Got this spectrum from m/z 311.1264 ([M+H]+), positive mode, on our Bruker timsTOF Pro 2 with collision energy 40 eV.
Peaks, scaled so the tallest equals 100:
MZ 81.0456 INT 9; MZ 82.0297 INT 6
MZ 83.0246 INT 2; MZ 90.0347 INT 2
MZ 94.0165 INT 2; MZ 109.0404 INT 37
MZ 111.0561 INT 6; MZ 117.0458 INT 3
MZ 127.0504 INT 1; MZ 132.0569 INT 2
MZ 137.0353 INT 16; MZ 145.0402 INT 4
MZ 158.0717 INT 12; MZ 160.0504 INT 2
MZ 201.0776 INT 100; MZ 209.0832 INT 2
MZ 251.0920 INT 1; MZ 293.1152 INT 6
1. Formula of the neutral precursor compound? C15H14N6O2
2. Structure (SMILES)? c1(C(=O)Nc2cccc(-c3n[nH]c(C)n3)c2)ccc(OC)nn1
